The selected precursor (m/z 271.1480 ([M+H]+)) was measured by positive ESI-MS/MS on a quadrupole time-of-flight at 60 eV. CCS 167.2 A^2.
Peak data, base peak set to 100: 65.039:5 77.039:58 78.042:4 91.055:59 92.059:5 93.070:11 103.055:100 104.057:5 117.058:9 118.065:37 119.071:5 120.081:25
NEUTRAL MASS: 270.1402
PRECURSOR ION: C13H23N2O2S+
FRAGMENTS: 103.055 C8H7+; 91.055 C7H7+; 77.039 C6H5+
DIAGNOSTIC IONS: 91.055 = benzyl/tropylium, 77.039 = phenyl
FORMULA: C13H22N2O2S
RDBE: 4
GROUPS: primary amine, sulfonamide, benzene ring
SMILES: CCC(C)CS(=O)(=O)NCC(N)c1ccccc1
